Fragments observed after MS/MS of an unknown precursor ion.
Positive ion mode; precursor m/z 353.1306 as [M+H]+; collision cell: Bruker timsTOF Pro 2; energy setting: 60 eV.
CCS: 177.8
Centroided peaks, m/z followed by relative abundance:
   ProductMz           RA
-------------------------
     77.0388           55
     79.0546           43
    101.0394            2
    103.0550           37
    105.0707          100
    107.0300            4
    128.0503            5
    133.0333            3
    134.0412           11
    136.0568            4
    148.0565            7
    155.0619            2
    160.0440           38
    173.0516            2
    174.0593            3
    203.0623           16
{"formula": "C20H17FN2O3", "name": "2-phenylethyl 1-(2-fluorophenyl)-6-methyl-4-oxo-1,4-dihydropyridazine-3-carboxylate", "smiles": "Cc1cc(=O)c(C(=O)OCCc2ccccc2)nn1-c1ccccc1F"}
